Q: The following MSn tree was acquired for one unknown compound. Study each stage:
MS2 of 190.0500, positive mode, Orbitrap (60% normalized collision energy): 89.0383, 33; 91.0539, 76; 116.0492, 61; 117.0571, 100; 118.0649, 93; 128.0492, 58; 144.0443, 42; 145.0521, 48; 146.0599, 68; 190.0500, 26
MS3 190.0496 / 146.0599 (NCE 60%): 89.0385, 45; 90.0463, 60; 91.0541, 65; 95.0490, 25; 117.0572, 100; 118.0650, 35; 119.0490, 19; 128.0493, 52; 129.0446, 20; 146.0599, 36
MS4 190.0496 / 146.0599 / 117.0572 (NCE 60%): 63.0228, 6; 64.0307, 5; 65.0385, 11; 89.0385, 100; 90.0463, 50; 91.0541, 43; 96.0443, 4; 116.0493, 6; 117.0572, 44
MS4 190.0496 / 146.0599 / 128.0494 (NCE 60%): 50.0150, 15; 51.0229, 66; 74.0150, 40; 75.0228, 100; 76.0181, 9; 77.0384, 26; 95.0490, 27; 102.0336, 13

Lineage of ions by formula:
C10H8NO3+, minus CO2 gives C9H8NO+, minus CHO gives C8H7N+
C10H8NO3+, minus CO2 gives C9H8NO+, minus H2O gives C9H6N+
adduct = [M+H]+
formula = C10H7NO3
class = Organoheterocyclic compounds > Quinolines and derivatives > Quinoline carboxylic acids
smiles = O=C(O)c1ccc(O)c2ncccc12
